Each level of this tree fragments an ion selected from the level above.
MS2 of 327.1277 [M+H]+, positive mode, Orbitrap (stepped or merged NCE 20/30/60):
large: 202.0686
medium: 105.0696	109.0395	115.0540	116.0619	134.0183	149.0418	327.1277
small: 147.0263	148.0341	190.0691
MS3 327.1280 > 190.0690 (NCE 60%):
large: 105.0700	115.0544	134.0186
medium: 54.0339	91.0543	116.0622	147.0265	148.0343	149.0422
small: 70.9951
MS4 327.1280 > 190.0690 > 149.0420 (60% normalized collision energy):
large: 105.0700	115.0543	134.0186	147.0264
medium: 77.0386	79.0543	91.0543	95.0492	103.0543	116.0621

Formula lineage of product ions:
C17H19N4OS+ -(C6H7N3O)-> C11H12NS+ -(C2H3N)-> C9H9S+
- What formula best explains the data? C17H18N4OS
- Please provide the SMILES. Cc1sc(CCNC(=O)c2ccnn2C)nc1-c1ccccc1
